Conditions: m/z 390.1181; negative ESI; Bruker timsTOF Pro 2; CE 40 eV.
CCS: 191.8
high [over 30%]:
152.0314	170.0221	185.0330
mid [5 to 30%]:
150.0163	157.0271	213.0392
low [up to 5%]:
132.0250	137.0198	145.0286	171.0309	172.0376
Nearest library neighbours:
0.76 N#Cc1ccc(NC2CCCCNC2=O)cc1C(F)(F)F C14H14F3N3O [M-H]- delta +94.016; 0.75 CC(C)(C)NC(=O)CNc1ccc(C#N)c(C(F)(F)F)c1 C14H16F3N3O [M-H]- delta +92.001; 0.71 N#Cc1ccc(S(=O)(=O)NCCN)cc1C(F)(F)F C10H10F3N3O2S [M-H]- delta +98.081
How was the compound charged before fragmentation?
[M-H]-
Which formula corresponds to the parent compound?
C18H16F3N5O2
Structure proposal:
COc1ccccc1CNC(=O)Cn1nnc(-c2cccc(C(F)(F)F)c2)n1
